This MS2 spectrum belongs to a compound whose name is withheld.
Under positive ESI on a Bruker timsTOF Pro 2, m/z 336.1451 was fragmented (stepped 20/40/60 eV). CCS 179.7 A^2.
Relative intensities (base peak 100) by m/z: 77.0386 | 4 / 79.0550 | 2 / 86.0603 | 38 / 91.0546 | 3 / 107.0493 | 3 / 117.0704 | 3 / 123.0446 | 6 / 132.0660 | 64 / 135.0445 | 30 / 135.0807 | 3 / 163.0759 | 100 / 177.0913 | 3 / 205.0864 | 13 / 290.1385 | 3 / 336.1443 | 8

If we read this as [M+H]+, the neutral should be 336.1451 - 1.0073 = 335.1378 Da.
Formula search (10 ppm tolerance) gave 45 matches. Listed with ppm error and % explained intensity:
C10H21N7O4S +0.7 ppm, 100%
C17H21NO6 +2.8 ppm, 100%
C15H18FN5O3 -4.6 ppm, 100%
C11H22N5O5P +5.9 ppm, 100%
Candidate C17H21NO6 preferred (+2.8 ppm, RDBE 8); candidates such as C10H21N7O4S achieve the same coverage only with more heteroatom kinds.
Peak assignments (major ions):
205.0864 C12H13O3+, loss of C5H9NO3
163.0759 C10H11O2+, loss of C7H11NO4
135.0445 C8H7O2+, loss of C9H15NO4
132.0660 C5H10NO3+, loss of C12H12O3
123.0446 C7H7O2+, loss of C10H15NO4
117.0704 C9H9+, loss of C8H13NO6
91.0546 C7H7+, loss of C10H15NO6; benzyl/tropylium
86.0603 C4H8NO+, loss of C13H14O5
77.0386 C6H5+, loss of C11H17NO6; phenyl
The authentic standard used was 4-[3-(3,4-dihydro-2H-1,5-benzodioxepin-7-yl)propanoyl]morpholine-3-carboxylic acid, C17H21NO6, SMILES O=C(O)C1COCCN1C(=O)CCc1ccc2c(c1)OCCCO2.
